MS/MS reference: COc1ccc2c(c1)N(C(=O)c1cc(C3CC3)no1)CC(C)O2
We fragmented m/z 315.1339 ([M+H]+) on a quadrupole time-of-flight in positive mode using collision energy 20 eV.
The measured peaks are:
108.0453[52] | 136.0400[51] | 150.0561[77] |
178.0871[149] | 179.0947[418] | 220.0978[35] |
248.0920[49] | 315.1346[999]
